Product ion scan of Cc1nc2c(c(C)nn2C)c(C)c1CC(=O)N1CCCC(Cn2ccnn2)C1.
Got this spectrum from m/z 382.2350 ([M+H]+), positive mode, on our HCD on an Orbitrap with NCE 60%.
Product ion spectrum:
<p m="44.0495" h="3"/>, <p m="98.0963" h="7"/>, <p m="174.1027" h="7"/>, <p m="188.1182" h="100"/>, <p m="189.1260" h="16"/>, <p m="216.1132" h="9"/>, <p m="245.1398" h="3"/>
